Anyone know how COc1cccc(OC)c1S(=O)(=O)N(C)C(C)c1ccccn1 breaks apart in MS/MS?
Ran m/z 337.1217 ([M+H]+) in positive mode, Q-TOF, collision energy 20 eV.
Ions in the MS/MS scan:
strong (>30%): 106.066 199.054 201.022
medium (5-30%): 232.064 337.122
weak (<5%): 171.011
CCS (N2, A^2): 172.3
